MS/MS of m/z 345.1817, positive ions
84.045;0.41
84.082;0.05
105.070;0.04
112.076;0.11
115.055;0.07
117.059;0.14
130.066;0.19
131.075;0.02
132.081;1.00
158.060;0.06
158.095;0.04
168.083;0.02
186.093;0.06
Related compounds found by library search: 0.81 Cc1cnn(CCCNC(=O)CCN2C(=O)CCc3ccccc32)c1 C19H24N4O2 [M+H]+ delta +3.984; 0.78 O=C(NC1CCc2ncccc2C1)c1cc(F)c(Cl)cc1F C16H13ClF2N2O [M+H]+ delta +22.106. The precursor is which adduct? [M+H]+. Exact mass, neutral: 344.1736. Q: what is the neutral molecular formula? C19H24N2O4. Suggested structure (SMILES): C(=O)(OCC)C1CCN(C(=O)C2CC(=O)N(CC)C2)c2ccccc21. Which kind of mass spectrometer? Bruker timsTOF Pro 2. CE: 60 eV. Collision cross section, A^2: 258.9.
